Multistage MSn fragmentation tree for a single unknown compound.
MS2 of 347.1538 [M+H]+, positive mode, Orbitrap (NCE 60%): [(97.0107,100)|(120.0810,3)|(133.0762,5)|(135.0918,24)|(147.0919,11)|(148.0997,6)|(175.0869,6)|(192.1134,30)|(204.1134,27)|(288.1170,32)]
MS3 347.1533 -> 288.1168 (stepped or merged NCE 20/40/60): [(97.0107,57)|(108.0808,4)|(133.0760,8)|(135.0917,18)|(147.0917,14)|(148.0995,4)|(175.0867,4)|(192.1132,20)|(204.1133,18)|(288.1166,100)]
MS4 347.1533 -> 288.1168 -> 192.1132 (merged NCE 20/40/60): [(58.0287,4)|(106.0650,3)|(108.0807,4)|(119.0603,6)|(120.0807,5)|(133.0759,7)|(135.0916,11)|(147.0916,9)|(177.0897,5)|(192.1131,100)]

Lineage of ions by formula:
C17H23N4O2S+ -(C2H5NO)-> C15H18N3OS+ -(C5H4S)-> C10H14N3O+
{"formula": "C17H22N4O2S", "smiles": "O=C(CN1CCc2[nH]cnc2C12CCOCC2)NCc1cccs1"}
